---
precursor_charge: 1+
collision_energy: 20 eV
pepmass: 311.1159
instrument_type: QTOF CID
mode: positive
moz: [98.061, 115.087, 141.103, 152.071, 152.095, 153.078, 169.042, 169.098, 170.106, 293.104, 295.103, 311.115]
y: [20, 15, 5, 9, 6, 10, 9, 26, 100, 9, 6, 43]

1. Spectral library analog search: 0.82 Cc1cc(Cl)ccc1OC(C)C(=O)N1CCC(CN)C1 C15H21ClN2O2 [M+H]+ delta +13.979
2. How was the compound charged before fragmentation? [M+H]+
3. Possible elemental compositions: C15H19ClN2O3 (+0.7 ppm), C10H16F2N4O5 (-0.8 ppm), C8H16ClFN8O2 (+5.6 ppm), C10H19FN4O4S (-8.0 ppm); 44 CHNOPSFCl formulas within 10 ppm
4. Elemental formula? C15H19ClN2O3
5. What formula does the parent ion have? C15H20ClN2O3+
6. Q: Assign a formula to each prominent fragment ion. 293.104 C15H18ClN2O2+; 170.106 C8H14N2O2+; 169.098 C8H13N2O2+; 169.042 C9H10ClO+; 152.095 C8H12N2O+; 152.071 C8H10NO2+; 115.087 C5H11N2O+; 98.061 C5H8NO+
7. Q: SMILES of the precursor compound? Cc1cc(Cl)ccc1OC(C)C(=O)NC1CCC(=O)NC1
